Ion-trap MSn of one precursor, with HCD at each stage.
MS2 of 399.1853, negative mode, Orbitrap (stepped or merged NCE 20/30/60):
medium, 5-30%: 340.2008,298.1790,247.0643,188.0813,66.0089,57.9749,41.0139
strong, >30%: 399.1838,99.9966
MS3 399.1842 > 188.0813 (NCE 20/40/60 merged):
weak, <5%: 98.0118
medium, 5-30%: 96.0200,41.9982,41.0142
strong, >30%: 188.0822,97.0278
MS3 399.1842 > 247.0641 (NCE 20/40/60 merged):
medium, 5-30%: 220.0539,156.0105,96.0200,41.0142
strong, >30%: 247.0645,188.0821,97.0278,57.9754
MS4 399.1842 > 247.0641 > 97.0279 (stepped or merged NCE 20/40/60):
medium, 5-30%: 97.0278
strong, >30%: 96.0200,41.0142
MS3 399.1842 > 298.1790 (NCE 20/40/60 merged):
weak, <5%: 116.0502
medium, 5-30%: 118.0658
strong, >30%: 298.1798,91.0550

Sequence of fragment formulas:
C21H27N4O2S- -(C2H3N3S)-> C19H24NO2-
{"adduct": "[M-H]-", "formula": "C21H28N4O2S", "smiles": "CC(C)C1CCC(C(=O)NC(Cc2ccccc2)C(=O)Nc2nncs2)CC1"}
